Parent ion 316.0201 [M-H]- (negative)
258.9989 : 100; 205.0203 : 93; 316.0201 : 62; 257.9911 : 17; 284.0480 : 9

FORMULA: C16H12ClNO2S
SMILES: Cn1c(=O)c(Sc2ccc(Cl)cc2)c(O)c2ccccc21
NAME: 3-[(4-chlorophenyl)sulfanyl]-4-hydroxy-1-methyl-2(1H)-quinolinone
INSTRUMENT: Orbitrap ID-X
COLLISION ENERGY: NCE 45
